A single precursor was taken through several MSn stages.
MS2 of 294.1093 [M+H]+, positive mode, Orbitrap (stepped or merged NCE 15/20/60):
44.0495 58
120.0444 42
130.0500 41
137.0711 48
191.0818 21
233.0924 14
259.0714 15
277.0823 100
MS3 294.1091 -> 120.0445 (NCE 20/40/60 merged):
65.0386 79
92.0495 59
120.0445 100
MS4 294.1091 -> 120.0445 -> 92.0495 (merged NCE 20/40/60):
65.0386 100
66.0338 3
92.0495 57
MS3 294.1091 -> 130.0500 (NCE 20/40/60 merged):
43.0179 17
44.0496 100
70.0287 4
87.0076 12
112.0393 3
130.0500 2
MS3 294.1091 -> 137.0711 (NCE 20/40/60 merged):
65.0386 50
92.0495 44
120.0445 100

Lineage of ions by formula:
C13H16N3O5+ -(C6H10N2O4)-> C7H6NO+ -(CO)-> C6H6N+
C13H16N3O5+ -(C8H8N2O2)-> C5H8NO3+
C13H16N3O5+ -(C6H7NO4)-> C7H9N2O+
formula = C13H15N3O5
smiles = CC(NC(=O)CC(=O)O)C(=O)Nc1ccccc1C(N)=O
name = 3-[[1-(2-carbamoylanilino)-1-oxopropan-2-yl]amino]-3-oxopropanoic acid
